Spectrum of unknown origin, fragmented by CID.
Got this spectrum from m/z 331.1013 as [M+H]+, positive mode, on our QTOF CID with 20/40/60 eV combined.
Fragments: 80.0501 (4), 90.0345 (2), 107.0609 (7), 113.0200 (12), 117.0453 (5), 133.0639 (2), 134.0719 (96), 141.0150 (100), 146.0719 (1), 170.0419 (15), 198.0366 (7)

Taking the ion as [M+H]+, the neutral mass is 331.1013 - 1.0073 = 330.0940 Da.
74 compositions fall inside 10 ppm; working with C16H12F2N4O2 (+3.6 ppm; RDBE 12).
So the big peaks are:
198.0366 C9H6F2NO2+, loss of C7H7N3
170.0419 C8H6F2NO+, loss of C8H7N3O
141.0150 C7H3F2O+, loss of C9H10N4O
117.0453 C7H5N2+, loss of C9H8F2N2O2
113.0200 C6H3F2+, loss of C10H10N4O2
Everything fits O=C(CNC(=O)c1ccc(F)cc1F)Nc1ccc2c[nH]nc2c1, a C16H12F2N4O2 molecule.
